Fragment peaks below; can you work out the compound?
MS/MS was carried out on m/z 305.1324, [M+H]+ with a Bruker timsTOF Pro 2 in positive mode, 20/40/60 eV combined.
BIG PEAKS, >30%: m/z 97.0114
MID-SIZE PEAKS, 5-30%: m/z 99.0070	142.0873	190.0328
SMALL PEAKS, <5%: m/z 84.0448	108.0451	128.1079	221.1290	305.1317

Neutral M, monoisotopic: 304.1245. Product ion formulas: 221.1290 C12H17N2O2+, 190.0328 C10H8NOS+, 142.0873 C7H12NO2+, 108.0451 C6H6NO+, 97.0114 C5H5S+. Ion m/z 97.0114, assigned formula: C5H5S+. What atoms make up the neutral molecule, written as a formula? C16H20N2O2S. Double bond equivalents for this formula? 8. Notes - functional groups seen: amide, morpholine, thiophene. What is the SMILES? CC1CN(C(=O)c2cccn2Cc2cccs2)CC(C)O1.
